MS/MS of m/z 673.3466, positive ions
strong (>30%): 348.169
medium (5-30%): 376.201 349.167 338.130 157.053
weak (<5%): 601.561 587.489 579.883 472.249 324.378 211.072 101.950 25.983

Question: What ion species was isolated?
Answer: [2M+Na]+
Question: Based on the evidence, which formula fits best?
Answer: C19H23N3O2
Question: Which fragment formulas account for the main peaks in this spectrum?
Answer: 348.169 C19H23N3NaO2+
Question: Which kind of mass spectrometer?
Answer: Bruker timsTOF Pro 2
Question: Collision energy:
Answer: 60 eV
Question: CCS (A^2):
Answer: 258.3
